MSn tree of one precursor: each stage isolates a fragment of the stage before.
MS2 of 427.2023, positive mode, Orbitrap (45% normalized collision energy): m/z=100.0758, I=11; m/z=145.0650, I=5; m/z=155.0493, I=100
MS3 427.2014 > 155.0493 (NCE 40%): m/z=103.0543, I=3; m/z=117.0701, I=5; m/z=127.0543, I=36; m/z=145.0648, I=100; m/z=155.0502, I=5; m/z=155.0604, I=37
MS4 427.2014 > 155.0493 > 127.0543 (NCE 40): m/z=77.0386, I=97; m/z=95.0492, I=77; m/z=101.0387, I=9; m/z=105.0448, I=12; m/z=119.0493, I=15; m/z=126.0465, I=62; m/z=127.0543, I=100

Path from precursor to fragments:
C27H27N2O3+ -(C16H20N2O2)-> C11H7O+ -(CO)-> C10H7+
{"adduct": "[M+H]+", "formula": "C27H26N2O3", "smiles": "Cc1c(C(=O)c2cccc3ccccc23)c2cccc3c2n1C(CN1CCOCC1)CO3"}
